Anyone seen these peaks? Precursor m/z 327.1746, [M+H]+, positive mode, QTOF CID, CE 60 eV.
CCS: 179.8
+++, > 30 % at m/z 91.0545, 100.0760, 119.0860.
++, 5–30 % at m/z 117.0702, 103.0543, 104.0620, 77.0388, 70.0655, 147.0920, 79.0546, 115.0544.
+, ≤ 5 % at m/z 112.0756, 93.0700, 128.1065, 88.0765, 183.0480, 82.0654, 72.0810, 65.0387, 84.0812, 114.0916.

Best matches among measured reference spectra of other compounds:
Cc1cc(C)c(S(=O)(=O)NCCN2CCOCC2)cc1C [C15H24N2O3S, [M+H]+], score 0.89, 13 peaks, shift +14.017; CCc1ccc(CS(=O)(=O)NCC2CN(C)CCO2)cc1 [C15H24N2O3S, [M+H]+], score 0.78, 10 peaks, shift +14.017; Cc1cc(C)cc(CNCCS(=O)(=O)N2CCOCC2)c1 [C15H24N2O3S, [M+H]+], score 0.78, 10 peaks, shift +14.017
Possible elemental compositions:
C16H24ClFN4 (-0.1 ppm), C16H26N2O3S (+2.8 ppm), C15H31ClO3S (-2.8 ppm), C21H26OS (-9.5 ppm); 37 CHNOPSFCl formulas within 10 ppm
Empirical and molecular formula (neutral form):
C16H26N2O3S
Annotate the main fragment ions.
119.0860 C9H11+; 117.0702 C9H9+; 104.0620 C8H8+; 103.0543 C8H7+; 100.0760 C5H10NO+; 91.0545 C7H7+; 77.0388 C6H5+; 70.0655 C4H8N+
Identify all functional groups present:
tertiary amine, sulfonamide, benzene ring, morpholine
Tentative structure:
C1CN(CCCNS(=O)(=O)c2ccc(C(C)C)cc2)CCO1
